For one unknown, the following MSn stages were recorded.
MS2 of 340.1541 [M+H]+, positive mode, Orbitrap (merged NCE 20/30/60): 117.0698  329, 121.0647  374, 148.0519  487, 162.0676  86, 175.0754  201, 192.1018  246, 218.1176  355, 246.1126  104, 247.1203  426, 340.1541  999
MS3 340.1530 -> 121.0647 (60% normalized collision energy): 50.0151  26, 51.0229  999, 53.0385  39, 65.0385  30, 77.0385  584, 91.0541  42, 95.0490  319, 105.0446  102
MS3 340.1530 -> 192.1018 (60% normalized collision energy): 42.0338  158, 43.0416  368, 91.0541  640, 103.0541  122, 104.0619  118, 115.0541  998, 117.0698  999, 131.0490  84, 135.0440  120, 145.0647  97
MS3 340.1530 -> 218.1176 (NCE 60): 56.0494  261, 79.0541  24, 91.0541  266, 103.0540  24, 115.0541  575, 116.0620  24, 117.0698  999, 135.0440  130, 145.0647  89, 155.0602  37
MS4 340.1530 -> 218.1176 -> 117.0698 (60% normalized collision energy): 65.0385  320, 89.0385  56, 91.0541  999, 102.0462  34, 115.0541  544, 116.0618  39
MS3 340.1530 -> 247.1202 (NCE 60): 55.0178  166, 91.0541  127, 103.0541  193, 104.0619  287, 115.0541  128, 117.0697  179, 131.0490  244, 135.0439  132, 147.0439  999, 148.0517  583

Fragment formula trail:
C20H22NO4+ -(C12H13NO3)-> C8H9O+
C20H22NO4+ -(C9H8O2)-> C11H14NO2+
C20H22NO4+ -(C7H6O2)-> C13H16NO2+ -(C4H7NO2)-> C9H9+
C20H22NO4+ -(C6H5O)-> C14H17NO3+
formula: C20H21NO4
smiles: CC(Oc1ccccc1)C(=O)N1CCC(c2ccc3c(c2)OCO3)C1
